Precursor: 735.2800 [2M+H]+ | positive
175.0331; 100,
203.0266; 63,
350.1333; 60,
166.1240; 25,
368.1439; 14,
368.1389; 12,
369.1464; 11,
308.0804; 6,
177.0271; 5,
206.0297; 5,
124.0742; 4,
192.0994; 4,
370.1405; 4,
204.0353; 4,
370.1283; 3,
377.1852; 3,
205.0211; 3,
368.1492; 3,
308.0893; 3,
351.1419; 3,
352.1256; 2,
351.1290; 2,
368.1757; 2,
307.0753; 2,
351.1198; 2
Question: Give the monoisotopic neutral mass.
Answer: 367.1354
Question: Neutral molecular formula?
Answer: C20H21N3O2S
Question: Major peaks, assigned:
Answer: 350.1333 C20H20N3OS+, 175.0331 C9H7N2S+, 166.1240 C10H16NO+, 124.0742 C7H10NO+
Question: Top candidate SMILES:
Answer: CCCOc1ccc(NC(=O)Cc2csc(-c3cccnc3)n2)c(C)c1
Question: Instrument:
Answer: Bruker timsTOF Pro 2
Question: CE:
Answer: 60 eV
Question: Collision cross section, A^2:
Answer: 269.3
